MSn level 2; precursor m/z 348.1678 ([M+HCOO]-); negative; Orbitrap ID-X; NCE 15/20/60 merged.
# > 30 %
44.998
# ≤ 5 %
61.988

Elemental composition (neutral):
C15H21N5O2
SMILES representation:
c1(N2CCN(C(=O)C3CCCC(=O)N3)CC2)ccnc(C)n1
